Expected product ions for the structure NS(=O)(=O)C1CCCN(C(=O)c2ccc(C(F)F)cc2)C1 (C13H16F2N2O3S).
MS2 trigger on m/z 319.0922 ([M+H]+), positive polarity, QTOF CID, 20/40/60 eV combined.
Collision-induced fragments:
155.0309 100 C8H5F2O+
127.0360 60 C7H5F2+
319.0926 26 C13H17F2N2O3S+
238.1042 16 C13H14F2NO+
302.0654 3 C13H14F2NO3S+
101.0206 3
107.0297 2
